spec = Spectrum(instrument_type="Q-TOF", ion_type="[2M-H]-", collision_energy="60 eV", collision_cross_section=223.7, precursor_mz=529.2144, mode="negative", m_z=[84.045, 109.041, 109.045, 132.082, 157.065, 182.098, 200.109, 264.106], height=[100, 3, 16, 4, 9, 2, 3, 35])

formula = C14H16FNO3
smiles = CC(Cc1ccccc1F)NC(=O)C1(C(=O)O)CC1
name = 1-{[1-(2-fluorophenyl)propan-2-yl]carbamoyl}cyclopropane-1-carboxylic acid
